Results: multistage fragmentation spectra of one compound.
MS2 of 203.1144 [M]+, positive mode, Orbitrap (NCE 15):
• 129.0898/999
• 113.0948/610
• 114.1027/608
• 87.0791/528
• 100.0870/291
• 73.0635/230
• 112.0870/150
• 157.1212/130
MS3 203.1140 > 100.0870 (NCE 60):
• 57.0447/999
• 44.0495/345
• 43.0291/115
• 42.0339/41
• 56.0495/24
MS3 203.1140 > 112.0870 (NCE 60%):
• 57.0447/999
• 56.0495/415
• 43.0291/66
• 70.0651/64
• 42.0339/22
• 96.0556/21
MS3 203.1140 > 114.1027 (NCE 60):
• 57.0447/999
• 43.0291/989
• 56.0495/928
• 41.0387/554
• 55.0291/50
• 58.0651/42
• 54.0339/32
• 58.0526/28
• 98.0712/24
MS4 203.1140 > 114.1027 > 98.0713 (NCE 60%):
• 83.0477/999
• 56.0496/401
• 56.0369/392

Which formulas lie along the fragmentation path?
C7H15N4O3+ -(C3H5NO3)-> C4H10N3+
C7H15N4O3+ -(C2H5NO3)-> C5H10N3+
C7H15N4O3+ -(C2H3NO3)-> C5H12N3+ -(CH4)-> C4H8N3+
{"formula": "C7H15N4O3+", "smiles": "CN=C(NCC1CCOC1)N[N+](=O)O", "name": "(+)-Dinotefuran"}
